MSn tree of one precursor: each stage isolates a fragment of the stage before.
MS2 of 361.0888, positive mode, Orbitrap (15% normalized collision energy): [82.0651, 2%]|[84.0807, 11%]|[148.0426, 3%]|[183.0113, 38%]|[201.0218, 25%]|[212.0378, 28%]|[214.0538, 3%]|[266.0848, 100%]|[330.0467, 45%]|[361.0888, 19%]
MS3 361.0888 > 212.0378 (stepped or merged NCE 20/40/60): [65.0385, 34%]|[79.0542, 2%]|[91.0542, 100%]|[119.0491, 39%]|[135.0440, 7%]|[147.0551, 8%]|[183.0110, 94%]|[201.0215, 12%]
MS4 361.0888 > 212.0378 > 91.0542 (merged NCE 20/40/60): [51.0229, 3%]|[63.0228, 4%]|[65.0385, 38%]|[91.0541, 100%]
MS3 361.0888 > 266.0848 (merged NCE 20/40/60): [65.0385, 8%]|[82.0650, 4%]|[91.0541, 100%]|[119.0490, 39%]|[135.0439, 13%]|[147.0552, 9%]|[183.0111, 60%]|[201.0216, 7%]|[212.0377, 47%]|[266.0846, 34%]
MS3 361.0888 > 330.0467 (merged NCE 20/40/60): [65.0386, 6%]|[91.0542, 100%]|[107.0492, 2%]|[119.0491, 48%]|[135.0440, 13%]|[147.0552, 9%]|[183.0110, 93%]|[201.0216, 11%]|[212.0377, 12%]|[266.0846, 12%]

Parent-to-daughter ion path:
C14H21N2O5S2+ -(C5H11NO2S)-> C9H10NO3S+ -(C2H3NO3S)-> C7H7+
C14H21N2O5S2+ -(CH5NO2S)-> C13H16NO3S+
C14H21N2O5S2+ -(CH5N)-> C13H16NO5S2+
- Which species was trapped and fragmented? [M+H]+
- Candidate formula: C14H20N2O5S2
- Structure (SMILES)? c12cccc(S(=O)(=O)N3CCC(S(=O)(=O)NC)CC3)c1OCC2
